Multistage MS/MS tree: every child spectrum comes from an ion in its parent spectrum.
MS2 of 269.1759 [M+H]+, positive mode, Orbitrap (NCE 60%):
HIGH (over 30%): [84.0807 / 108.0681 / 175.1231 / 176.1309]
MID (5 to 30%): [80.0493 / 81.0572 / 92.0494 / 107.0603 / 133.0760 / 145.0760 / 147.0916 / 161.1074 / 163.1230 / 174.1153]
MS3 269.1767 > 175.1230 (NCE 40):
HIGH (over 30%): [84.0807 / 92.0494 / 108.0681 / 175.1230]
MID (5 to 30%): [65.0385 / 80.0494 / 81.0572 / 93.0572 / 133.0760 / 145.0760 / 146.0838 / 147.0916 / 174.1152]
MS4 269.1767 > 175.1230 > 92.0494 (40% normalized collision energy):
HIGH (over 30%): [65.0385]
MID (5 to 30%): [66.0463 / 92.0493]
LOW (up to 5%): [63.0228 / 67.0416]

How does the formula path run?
C16H21N4+ -(C5H6N2)-> C11H15N2+ -(C5H9N)-> C6H6N+
Q: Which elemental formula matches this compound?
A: C16H20N4
Q: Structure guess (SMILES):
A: c1ccc(NCc2ccnc(N3CCCCC3)c2)nc1
Q: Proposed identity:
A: N-{[2-(piperidin-1-yl)pyridin-4-yl]methyl}pyridin-2-amine
